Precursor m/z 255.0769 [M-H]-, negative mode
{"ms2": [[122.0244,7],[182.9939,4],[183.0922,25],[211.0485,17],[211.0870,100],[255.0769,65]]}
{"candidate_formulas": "C12H14F2N2S (-1.6 ppm), C8H13N6O2P (+1.6 ppm), C14H12N2O3 (-2.4 ppm), C14H15ClF2 (+4.5 ppm); 11 CHNOPSFCl formulas within 5 ppm", "formula": "C14H12N2O3", "precursor_ion": "C14H11N2O3-", "fragments": "211.0870 C13H11N2O-, 183.0922 C12H11N2-", "smiles": "Cc1cccc(C(=O)O)c1NC(=O)c1ccncc1", "instrument": "Orbitrap ID-X", "collision_energy": "NCE 20"}
